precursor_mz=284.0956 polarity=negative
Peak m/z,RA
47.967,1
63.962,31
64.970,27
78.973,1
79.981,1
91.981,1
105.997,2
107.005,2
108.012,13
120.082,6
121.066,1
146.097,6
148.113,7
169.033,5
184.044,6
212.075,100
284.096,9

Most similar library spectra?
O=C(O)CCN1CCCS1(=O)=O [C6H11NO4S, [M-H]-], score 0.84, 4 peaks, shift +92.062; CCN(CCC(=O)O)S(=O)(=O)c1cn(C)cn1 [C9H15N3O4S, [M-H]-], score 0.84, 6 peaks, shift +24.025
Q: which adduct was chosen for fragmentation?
[M-H]-
Monoisotopic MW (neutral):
285.1035
Proposed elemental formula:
C13H19NO4S
Double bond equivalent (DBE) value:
5
Report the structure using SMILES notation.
CCN(CCC(=O)O)S(=O)(=O)c1ccc(C)c(C)c1
Instrument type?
Orbitrap ID-X, MSn scans merged into one pseudo-MS2
CE:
NCE 15/20/40/60 merged
